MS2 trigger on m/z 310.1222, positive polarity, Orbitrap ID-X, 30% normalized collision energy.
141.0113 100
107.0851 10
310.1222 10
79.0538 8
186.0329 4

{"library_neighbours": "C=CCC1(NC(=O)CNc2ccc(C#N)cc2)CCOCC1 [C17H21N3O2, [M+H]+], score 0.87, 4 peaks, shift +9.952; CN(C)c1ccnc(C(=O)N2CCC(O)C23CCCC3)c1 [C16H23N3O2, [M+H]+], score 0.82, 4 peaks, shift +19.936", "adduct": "[M+H]+", "neutral_mass": "309.1147", "candidate_formulas": "C12H13F2N7O (-0.1 ppm), C14H19N3O3S (+0.7 ppm), C11H17F2N3O5 (+4.2 ppm); 19 CHNOPSFCl formulas within 5 ppm", "formula": "C14H19N3O3S", "groups": "amide; alcohol; thiazole", "smiles": "Cc1ncc(NC(=O)C(=O)NC2CC3CC(CO)CC32)s1"}
